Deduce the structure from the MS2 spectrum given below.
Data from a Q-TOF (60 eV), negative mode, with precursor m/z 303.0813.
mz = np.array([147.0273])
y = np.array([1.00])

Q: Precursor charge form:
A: [M-H]-
Q: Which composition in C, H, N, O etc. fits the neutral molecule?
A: C15H16N2O3S
Q: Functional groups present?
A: amide, benzene ring, morpholine, thiophene
Q: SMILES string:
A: Cc1ccc2sc(C(=O)N3CCOCC3C(N)=O)cc2c1
